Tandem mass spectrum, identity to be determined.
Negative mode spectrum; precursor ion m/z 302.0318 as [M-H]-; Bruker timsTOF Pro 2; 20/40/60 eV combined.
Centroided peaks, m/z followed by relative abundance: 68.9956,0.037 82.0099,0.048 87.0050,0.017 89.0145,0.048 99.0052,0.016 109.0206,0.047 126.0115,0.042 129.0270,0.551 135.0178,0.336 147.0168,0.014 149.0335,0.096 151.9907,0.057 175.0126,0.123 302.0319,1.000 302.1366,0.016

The [M-H]- assignment implies a neutral mass of 302.0318 + 1.0073 = 303.0391 Da.
Taking C12H9ClF3N3O from the 57 candidates at 10 ppm (+1.5 ppm error, RDBE 8).
Annotated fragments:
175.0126 C6H2F3N2O-, loss of C6H6ClN
151.9907 C7H3ClNO-, loss of C5H5F3N2
149.0335 C5H4F3N2-, loss of C7H4ClNO
135.0178 C4H2F3N2-, loss of C8H6ClNO
129.0270 C5H3F2N2-, loss of C7H5ClFNO
109.0206 C5H2FN2-, loss of C7H6ClF2NO
89.0145 C5HN2-, loss of C7H7ClF3NO
Pieces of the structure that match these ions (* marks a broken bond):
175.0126 *C(=O)Cn1ccc(C(F)(F)F)n1
151.9907 *C(=O)Nc1cccc(Cl)c1
149.0335 *Cn1ccc(C(F)(F)F)n1
135.0178 *n1ccc(C(F)(F)F)n1
We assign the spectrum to N-(3-chlorophenyl)-2-[3-(trifluoromethyl)-1H-pyrazol-1-yl]acetamide, formula C12H9ClF3N3O, SMILES O=C(Cn1ccc(C(F)(F)F)n1)Nc1cccc(Cl)c1.
